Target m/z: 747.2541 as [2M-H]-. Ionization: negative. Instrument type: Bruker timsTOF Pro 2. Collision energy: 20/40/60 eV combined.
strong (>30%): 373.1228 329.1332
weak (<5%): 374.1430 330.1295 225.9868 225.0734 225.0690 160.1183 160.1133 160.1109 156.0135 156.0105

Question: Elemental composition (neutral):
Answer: C19H22N2O4S
Question: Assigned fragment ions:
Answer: 373.1228 C19H21N2O4S-; 329.1332 C18H21N2O2S-
Question: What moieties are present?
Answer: carboxylic acid, tertiary amine, sulfonamide, benzene ring
Question: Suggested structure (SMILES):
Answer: CC(CNS(=O)(=O)c1ccc(C(=O)O)cc1)N1CCc2ccccc2C1
Question: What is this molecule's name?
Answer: 4-{[2-(1,2,3,4-tetrahydroisoquinolin-2-yl)propyl]sulfamoyl}benzoic acid
